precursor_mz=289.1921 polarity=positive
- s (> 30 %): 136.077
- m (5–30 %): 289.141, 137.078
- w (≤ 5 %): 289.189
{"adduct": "[M+H-NH3]+", "candidate_formulas": "C14H28FN3O3 (-0.3 ppm), C15H32NO3P (-2.0 ppm), C17H27N3O2 (+3.4 ppm), C12H25F2N7 (-8.4 ppm), C22H27N (-9.8 ppm); 10 CHNOPSFCl formulas within 10 ppm", "formula": "C17H27N3O2", "smiles": "CC(C)c1[nH]ccc1C(=O)NC(CC(N)=O)C1CCCCC1", "instrument": "Bruker timsTOF Pro 2", "collision_energy": "20 eV", "ccs": "171.6"}
